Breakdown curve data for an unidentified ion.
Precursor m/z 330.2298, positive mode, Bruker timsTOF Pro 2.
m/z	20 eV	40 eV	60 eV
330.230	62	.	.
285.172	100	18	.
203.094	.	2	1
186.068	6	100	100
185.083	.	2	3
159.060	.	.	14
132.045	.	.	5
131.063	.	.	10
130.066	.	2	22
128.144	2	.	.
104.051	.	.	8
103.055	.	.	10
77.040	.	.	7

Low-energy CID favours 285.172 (C16H21N4O+), whereas high-energy CID favours 186.068 (C10H8N3O+).
{"adduct": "[M+H]+", "formula": "C18H27N5O", "smiles": "CC(C)CC(CN(C)C)NC(=O)c1cn(C)nc1-c1ccncc1"}
